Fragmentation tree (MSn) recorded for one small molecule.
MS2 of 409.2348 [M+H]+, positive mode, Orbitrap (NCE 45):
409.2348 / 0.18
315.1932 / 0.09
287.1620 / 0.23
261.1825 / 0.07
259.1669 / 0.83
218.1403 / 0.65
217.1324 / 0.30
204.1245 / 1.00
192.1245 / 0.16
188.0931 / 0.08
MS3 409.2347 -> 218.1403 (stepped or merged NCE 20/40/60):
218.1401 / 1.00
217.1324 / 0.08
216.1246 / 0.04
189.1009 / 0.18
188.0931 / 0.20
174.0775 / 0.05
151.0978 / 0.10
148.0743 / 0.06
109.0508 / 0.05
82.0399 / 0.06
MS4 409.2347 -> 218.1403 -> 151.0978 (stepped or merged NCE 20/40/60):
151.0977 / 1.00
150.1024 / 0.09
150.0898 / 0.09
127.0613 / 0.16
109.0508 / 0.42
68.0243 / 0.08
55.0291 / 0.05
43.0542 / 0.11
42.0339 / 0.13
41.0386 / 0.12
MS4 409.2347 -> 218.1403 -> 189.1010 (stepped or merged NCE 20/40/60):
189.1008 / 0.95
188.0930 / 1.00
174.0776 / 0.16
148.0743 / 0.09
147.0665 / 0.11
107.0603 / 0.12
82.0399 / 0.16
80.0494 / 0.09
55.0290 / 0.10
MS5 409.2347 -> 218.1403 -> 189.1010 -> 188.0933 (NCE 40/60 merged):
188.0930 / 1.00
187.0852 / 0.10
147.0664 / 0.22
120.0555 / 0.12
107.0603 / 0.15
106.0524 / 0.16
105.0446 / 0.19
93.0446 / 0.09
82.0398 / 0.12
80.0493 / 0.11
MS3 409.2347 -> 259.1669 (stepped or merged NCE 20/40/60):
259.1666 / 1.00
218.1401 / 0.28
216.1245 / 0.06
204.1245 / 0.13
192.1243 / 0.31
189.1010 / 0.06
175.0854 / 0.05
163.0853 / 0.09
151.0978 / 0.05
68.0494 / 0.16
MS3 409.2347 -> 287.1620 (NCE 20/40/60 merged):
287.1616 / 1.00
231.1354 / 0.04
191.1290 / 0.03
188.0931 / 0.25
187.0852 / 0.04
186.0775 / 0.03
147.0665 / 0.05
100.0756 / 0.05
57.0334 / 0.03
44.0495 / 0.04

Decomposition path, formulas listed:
C22H29N6O2+ -(C11H13NO2)-> C11H16N5+ -(C2H5)-> C9H11N5+ -(H)-> C9H10N5+
C22H29N6O2+ -(C9H10O2)-> C13H19N6+
C22H29N6O2+ -(C8H10O)-> C14H19N6O+
Formula: C22H28N6O2. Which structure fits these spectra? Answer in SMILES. CCCc1cc(N2CCN(C(=O)C(C)Oc3ccccc3)CC2)nc2nnc(C)n12. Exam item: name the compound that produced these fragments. 1-(4-{3-METHYL-5-PROPYL-[1,2,4]TRIAZOLO[4,3-A]PYRIMIDIN-7-YL}PIPERAZIN-1-YL)-2-PHENOXYPROPAN-1-ONE.
